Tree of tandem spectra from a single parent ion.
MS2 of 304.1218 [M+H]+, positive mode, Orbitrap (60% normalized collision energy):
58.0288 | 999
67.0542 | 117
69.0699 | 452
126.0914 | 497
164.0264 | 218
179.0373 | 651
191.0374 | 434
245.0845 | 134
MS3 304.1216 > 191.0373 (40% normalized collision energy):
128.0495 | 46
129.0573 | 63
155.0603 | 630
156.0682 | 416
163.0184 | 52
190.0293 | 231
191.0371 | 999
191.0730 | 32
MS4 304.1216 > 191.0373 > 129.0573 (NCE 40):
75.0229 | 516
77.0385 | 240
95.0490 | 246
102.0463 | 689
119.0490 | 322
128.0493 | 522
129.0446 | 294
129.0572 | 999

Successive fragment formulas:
C16H19ClN3O+ -(C6H11NO)-> C10H8ClN2+ -(CHClN)-> C9H7N+
1. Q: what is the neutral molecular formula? C16H18ClN3O
2. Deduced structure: c1(Cl)cccc2c(N3CCC(C(=O)NC)CC3)ccnc12
